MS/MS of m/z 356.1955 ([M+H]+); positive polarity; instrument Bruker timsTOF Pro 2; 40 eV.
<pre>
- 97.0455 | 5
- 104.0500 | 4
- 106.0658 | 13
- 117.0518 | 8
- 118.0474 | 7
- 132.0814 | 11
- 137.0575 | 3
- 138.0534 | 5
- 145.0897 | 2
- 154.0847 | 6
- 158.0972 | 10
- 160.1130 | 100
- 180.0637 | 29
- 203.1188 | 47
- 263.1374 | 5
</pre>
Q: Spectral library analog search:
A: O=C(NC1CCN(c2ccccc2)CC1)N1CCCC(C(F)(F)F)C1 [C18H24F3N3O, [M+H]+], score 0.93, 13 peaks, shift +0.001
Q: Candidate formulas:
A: C18H24F3N3O (+3.0 ppm), C12H26FN5O6 (+4.3 ppm), C16H29N5S2 (+5.0 ppm); 41 CHNOPSFCl formulas within 10 ppm
Q: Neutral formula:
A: C18H24F3N3O
Q: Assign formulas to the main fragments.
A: 203.1188 C12H15N2O+; 180.0637 C7H9F3NO+; 117.0518 C6H7F2+
Q: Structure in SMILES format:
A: O=C(NC1CCN(c2ccccc2)CC1)N1CCC(C(F)(F)F)CC1
